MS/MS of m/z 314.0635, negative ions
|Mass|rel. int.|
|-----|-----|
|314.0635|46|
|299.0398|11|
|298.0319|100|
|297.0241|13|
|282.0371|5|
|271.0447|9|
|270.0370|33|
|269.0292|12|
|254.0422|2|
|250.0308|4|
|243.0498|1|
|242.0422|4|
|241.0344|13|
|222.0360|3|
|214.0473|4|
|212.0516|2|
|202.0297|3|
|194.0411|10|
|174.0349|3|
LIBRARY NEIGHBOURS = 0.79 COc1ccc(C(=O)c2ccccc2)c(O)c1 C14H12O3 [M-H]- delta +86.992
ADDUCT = [M-H]-
NEUTRAL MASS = 315.0707
FORMULA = C17H11F2NO3
NEUTRAL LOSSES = CH3 (a methyl radical) to 299.0398; CH4O (methanol) to 282.0371
SMILES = COc1ccc(C(=O)c2c[nH]c3cc(F)c(F)cc3c2=O)cc1
INSTRUMENT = Orbitrap ID-X, MSn scans merged into one pseudo-MS2
COLLISION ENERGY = NCE 20/40/45/60 merged
